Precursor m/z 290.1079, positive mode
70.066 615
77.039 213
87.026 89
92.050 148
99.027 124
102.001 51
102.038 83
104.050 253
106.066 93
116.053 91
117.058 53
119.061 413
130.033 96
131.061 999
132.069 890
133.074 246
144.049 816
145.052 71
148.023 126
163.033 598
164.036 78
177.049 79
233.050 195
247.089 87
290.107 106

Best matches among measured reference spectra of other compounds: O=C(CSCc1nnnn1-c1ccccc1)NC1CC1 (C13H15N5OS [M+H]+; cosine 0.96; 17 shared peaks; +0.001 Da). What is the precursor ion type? [M+H]+. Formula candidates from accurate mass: C8H18F2N3O4P (+1.1 ppm), C11H20N3O2PS (-2.6 ppm), C13H15N5OS (+3.1 ppm), C10H19N5OS2 (-8.6 ppm); 33 CHNOPSFCl formulas within 10 ppm. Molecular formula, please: C13H15N5OS. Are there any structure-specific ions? 77.039 = phenyl. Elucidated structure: C=CCNC(=O)CSCc1nnnn1-c1ccccc1. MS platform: Bruker timsTOF Pro 2. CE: 20/40/60 eV combined. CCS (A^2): 166.7.
